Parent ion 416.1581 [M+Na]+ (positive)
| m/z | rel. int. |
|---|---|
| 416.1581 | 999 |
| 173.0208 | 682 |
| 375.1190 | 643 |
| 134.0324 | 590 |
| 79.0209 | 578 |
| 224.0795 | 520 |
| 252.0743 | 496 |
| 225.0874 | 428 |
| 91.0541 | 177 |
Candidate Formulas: C22H23N3O4 (+0.1 ppm), C13H22F3N9S (+4.5 ppm), C21H28ClNO4 (-4.6 ppm); 48 CHNOPSFCl formulas within 5 ppm
Formula: C22H23N3O4
Fragments: 375.1190 C19H18N3NaO4+, 252.0743 C12H11N3NaO2+, 224.0795 C11H11N3NaO+, 173.0208 C8H6NaO3+, 134.0324 C4H5N3NaO+, 91.0541 C7H7+
Diagnostic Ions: 91.0541 = benzyl/tropylium
Rdbe: 13
Smiles: C=CCOc1cc(OC)ccc1C(=O)NC(C)c1nc(Cc2ccccc2)no1
Instrument: Orbitrap ID-X, MSn scans merged into one pseudo-MS2
Collision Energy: merged NCE 20/30/40/60
